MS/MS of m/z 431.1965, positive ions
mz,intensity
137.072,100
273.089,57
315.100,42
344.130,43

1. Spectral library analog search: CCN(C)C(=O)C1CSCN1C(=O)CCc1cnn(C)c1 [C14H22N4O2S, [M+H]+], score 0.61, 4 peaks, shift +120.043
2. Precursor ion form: [M+H]+
3. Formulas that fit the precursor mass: C21H27ClN6O2 (+1.9 ppm), C21H29F3N2O2S (-2.2 ppm), C11H24F6N8O3 (+3.9 ppm); 147 CHNOPSFCl formulas within 10 ppm
4. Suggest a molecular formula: C21H27ClN6O2
5. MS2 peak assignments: 344.130 C17H19ClN5O+
6. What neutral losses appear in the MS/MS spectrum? C4H9NO (morpholine) to 344.130
7. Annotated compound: 4-(6-{[2-(4-chlorophenyl)-2-(morpholin-4-yl)ethyl]amino}pyrimidin-4-yl)-1-methylpiperazin-2-one
8. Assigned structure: CN1CCN(c2cc(NCC(c3ccc(Cl)cc3)N3CCOCC3)ncn2)CC1=O
9. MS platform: Bruker timsTOF Pro 2
10. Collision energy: 60 eV
11. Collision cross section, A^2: 211.5
